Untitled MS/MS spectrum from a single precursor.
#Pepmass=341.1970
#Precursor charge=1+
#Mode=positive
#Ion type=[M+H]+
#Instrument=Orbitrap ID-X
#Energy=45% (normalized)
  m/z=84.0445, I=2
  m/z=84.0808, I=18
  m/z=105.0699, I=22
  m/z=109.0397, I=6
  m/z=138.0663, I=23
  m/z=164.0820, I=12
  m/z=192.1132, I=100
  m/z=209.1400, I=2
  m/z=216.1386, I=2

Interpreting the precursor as [M+H]+ gives M = 341.1970 - 1.0073, i.e. 340.1897 Da.
18 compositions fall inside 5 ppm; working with C19H24N4O2 (-0.6 ppm; RDBE 10).
Key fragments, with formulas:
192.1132 C10H14N3O+, loss of C9H11NO
164.0820 C8H10N3O+, loss of C11H15NO
138.0663 C6H8N3O+, loss of C13H17NO
105.0699 C8H9+, loss of C11H16N4O2
84.0808 C5H10N+, loss of C14H15N3O2; tetrahydropyridinium (piperidine type)
Interpreted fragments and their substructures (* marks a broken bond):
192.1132 *C1CCCN(c2nc(C)cc(=O)[nH]2)C1
105.0699 *Cc1ccc(C)cc1
84.0808 *C1CCCN(*)C1
Spectrum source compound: Cc1ccc(CC(=O)NC2CCCN(c3nc(C)cc(=O)[nH]3)C2)cc1, C19H24N4O2.
